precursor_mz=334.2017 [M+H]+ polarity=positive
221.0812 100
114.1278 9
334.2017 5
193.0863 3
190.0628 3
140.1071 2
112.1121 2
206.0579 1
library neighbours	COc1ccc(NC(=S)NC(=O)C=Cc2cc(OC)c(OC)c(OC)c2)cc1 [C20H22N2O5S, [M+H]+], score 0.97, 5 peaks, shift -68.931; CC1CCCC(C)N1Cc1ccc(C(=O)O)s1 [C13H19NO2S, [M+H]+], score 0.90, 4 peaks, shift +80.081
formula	C19H27NO4
precursor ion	C19H28NO4+
fragments	221.0812 C12H13O4+, 193.0863 C11H13O3+, 114.1278 C7H16N+
class	Phenylpropanoids and polyketides > Cinnamic acids and derivatives
name	Cinoctramide
smiles	c1c(C=CC(=O)N2CCCCCCC2)cc(OC)c(OC)c1OC
instrument	Orbitrap ID-X
collision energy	30% (normalized)
